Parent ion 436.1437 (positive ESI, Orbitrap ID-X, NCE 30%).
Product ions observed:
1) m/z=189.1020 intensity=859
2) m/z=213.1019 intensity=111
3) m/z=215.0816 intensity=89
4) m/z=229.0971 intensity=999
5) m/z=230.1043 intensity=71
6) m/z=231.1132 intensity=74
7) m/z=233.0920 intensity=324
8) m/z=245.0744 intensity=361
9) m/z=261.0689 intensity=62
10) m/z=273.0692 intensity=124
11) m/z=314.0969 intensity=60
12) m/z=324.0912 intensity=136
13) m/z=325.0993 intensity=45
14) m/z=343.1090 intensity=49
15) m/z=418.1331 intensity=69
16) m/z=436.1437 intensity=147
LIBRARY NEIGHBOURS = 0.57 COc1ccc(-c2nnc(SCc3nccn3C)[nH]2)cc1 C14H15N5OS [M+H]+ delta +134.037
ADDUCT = [M+H]+
CANDIDATE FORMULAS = C14H22F5N5O3S (+0.2 ppm), C22H21N5O3S (-0.2 ppm), C12H26ClN5O10 (-0.9 ppm), C15H25ClF3N3O6 (-4.5 ppm); 100 CHNOPSFCl formulas within 5 ppm
FORMULA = C22H21N5O3S
PRECURSOR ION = C22H22N5O3S+
SMILES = C(Sc1n[nH]c(COc2ccccc2)n1)C(=O)c1c(C)n(C)n(-c2ccccc2)c1=O
